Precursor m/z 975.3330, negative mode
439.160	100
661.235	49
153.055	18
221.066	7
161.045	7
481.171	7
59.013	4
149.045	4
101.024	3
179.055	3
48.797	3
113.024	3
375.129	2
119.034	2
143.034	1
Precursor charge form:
[M+HCOO]-
State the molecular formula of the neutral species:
C42H58O23
So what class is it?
Organic oxygen compounds > Organooxygen compounds
Suggested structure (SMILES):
CC(=O)OCC1OC(OC(CC(=O)OCc2ccc(OC3OC(CO)C(O)C(O)C3O)cc2)(CC(C)C)C(=O)OCc2ccc(OC3OC(CO)C(O)C(O)C3O)cc2)C(O)C(O)C1O
Any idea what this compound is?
Gymnoside III
MS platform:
Orbitrap ID-X
Energy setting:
NCE 20%
